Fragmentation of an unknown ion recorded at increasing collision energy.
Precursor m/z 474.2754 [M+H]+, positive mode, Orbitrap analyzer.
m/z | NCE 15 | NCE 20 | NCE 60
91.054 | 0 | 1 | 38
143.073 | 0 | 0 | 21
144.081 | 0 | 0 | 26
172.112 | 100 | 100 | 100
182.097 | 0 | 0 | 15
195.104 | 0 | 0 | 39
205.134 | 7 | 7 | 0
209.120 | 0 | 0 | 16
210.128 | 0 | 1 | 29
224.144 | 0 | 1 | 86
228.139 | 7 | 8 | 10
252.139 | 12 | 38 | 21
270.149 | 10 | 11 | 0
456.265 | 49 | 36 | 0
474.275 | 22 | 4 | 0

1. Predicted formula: C29H35N3O3
2. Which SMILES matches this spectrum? CCc1cccc2c3c([nH]c12)C(CC)(CC(=O)NCC1CC(=O)N(Cc2ccccc2)C1)OCC3
